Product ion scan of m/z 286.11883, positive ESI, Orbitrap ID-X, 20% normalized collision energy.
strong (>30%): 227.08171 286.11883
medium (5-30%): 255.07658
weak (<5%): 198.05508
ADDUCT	[M+H]+
NEUTRAL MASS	285.1113
CANDIDATE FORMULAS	C15H15N3O3 (+0.7 ppm), C8H15N9OS (-1.7 ppm), C12H19ClF3NO (+2.9 ppm), C12H16FN3O4 (-3.3 ppm), C9H16N7O2P (+4.4 ppm); 13 CHNOPSFCl formulas within 5 ppm
FORMULA	C15H15N3O3
FRAGMENTS	255.07658 C14H11N2O3+, 227.08171 C13H11N2O2+, 198.05508 C12H8NO2+
GROUPS	amide; benzene ring; pyridine
SMILES	CNC(=O)CNC(=O)c1ccnc(Oc2ccccc2)c1
